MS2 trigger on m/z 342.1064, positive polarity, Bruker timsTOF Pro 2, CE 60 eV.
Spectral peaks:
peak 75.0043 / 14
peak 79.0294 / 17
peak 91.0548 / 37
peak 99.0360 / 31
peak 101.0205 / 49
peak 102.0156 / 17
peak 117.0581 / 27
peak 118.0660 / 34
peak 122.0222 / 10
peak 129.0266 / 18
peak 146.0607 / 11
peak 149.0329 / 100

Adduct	[M+H]+
Formula	C15H14F3N3O3
Name	methyl 4-methyl-3-{2-[3-(trifluoromethyl)-1H-pyrazol-1-yl]acetamido}benzoate
Smiles	c1(C)ccc(C(=O)OC)cc1NC(=O)Cn1ccc(C(F)(F)F)n1
